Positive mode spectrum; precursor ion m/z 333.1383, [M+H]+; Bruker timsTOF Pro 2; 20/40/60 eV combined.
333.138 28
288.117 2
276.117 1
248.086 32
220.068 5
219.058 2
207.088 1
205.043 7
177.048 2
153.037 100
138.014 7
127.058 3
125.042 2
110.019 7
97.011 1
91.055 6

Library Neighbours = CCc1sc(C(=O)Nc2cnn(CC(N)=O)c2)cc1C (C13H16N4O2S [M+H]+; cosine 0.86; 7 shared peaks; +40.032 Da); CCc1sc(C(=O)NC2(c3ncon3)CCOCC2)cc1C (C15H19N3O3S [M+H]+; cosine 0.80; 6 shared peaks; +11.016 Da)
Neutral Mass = 332.1307
Candidate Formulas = C16H20N4O2S (+1.0 ppm), C14H25N2O3PS (-4.0 ppm), C21H17FN2O (-4.4 ppm), C16H25FO2S2 (+9.1 ppm); 64 CHNOPSFCl formulas within 10 ppm
Formula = C16H20N4O2S
Fragments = 248.086 C12H14N3OS+, 205.043 C10H9N2OS+, 153.037 C8H9OS+
Groups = amide, thiophene, pyrazole
Smiles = CCc1sc(C(=O)Nc2cnn(CC(=O)NC3CC3)c2)cc1C
